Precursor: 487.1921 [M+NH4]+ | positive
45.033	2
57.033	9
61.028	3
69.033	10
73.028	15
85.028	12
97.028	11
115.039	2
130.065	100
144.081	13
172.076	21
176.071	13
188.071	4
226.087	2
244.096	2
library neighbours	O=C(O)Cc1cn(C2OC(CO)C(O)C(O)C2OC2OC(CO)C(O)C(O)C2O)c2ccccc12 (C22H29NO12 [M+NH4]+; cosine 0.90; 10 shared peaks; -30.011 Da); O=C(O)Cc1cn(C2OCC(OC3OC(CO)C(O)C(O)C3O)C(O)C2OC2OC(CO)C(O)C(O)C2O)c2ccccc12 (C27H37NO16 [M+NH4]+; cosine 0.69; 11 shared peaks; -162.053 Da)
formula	C21H27NO11
precursor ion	C21H31N2O11+
fragments	176.071 C10H10NO2+, 172.076 C11H10NO+, 144.081 C10H10N+, 130.065 C9H8N+, 73.028 C3H5O2+
smiles	O=C(O)Cc1cn(C2OCC(O)C(O)C2OC2OC(CO)C(O)C(O)C2O)c2ccccc12
instrument	Orbitrap ID-X
collision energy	NCE 60
